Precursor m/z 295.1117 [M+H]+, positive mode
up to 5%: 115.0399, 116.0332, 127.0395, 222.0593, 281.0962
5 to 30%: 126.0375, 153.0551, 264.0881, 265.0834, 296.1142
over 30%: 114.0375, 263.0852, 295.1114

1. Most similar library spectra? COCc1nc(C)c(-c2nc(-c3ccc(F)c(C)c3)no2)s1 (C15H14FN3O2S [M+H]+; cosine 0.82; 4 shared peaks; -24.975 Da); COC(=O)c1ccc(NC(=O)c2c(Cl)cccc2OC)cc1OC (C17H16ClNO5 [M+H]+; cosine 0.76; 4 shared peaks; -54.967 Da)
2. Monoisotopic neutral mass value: 294.1038
3. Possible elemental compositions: C14H18N2O3S (+2.1 ppm), C13H23ClO3S (-4.1 ppm), C16H19ClO3 (+7.3 ppm); 37 CHNOPSFCl formulas within 10 ppm
4. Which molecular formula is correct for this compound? C14H18N2O3S
5. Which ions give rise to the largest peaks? 263.0852 C13H15N2O2S+; 153.0551 C8H9O3+; 126.0375 C6H8NS+; 114.0375 C5H8NS+
6. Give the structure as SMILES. COC(=O)c1cc(CNCc2sc(C)nc2C)oc1C
7. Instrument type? Bruker timsTOF Pro 2
8. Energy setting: 20 eV
9. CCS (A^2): 159.4
